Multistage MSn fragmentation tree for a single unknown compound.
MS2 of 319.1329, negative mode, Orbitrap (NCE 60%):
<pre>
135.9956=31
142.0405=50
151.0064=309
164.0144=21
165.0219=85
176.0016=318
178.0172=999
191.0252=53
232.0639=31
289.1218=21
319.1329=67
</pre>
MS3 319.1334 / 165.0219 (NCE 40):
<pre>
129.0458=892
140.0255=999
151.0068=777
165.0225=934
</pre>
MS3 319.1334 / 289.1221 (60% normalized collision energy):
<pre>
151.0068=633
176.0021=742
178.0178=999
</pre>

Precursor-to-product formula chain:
C16H20ClN4O-, minus C8H14N2O gives C8H6ClN2-
C16H20ClN4O-, minus CH2O gives C15H18ClN4-
Adduct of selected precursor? [M-H]-. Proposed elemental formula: C16H21ClN4O. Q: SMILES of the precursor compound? Clc1ccc2c(NCCCCN3CCOCC3)ncnc2c1. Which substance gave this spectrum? 7-chloro-N-(4-morpholin-4-ylbutyl)quinazolin-4-amine.
